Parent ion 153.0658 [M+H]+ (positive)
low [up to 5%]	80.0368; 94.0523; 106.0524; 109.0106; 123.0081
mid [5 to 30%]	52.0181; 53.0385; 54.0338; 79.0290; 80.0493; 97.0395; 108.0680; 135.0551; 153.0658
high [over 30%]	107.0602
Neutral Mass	152.0586
Candidate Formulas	C7H8N2O2 (-0.4 ppm)
Formula	C7H8N2O2
Precursor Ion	C7H9N2O2+
Fragments	135.0551 C7H7N2O+; 108.0680 C6H8N2+; 107.0602 C6H7N2+
Neutral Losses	H2O (water) to 135.0551; CH2O2 (formic acid (or H2O + CO)) to 107.0602
Name	3-(Pyrazin-2-yl)propanoic acid
Smiles	c1cnc(CCC(=O)O)cn1
Instrument	Orbitrap ID-X, MSn scans merged into one pseudo-MS2
Collision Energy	merged NCE 20/30/40/60
